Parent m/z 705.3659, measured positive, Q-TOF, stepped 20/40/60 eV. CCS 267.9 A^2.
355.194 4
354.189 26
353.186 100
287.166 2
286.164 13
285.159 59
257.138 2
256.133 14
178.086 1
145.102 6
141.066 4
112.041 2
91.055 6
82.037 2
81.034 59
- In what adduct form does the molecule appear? [2M+H]+
- MolecularFormula: C21H24N2O3
- formula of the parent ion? C42H49N4O6+
- Write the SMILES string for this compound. O=C(NCC1(c2ccccc2)CCC1)C1CC(=O)N(Cc2ccco2)C1
- Best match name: 1-[(furan-2-yl)methyl]-5-oxo-N-[(1-phenylcyclobutyl)methyl]pyrrolidine-3-carboxamide
